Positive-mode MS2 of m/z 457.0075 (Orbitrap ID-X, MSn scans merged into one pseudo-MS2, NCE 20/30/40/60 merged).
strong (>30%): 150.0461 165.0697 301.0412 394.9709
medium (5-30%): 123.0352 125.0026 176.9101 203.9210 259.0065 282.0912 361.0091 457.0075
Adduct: [M+H]+
Formula: C17H15BrClFN4O3
Smiles: c1cc(Br)cc(Cl)c1Nc1c(C(=O)NOCCO)cc2c(ncn2C)c1F
Name: Selumetinib
